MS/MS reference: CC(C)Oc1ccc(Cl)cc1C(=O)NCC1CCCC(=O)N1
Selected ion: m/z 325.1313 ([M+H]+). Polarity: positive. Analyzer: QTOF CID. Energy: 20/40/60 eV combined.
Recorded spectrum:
n m/z Intensity Ion
1 84.0813 3 C5H10N+
2 99.0004 17 C5H4Cl+
3 112.0768 22 C6H10NO+
4 126.9955 15 C6H4ClO+
5 129.1033 31 C6H13N2O+
6 154.9908 84 C7H4ClO2+
7 179.0264 3 C10H8ClO+
8 197.0372 7 C10H10ClO2+
9 265.0747 100 C13H14ClN2O2+
10 283.0853 61 C13H16ClN2O3+
11 307.1216 25 C16H20ClN2O2+
12 325.1321 5 C16H22ClN2O3+
CCS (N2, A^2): 181.2
